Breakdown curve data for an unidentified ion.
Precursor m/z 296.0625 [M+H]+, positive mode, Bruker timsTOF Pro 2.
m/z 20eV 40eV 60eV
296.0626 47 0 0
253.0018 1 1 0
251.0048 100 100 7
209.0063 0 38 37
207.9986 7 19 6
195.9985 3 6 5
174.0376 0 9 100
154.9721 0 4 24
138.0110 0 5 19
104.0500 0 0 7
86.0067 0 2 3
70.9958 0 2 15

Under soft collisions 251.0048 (C11H8ClN2OS+) leads; under hard collisions 174.0376 (C10H8NS+) leads.
fragments	251.0048 C11H8ClN2OS+, 207.9986 C10H7ClNS+, 174.0376 C10H8NS+
formula	C13H14ClN3OS
smiles	c1(CNC(=O)N(C)C)cnc(-c2ccc(Cl)cc2)s1
name	1-{[2-(4-chlorophenyl)-1,3-thiazol-5-yl]methyl}-3,3-dimethylurea
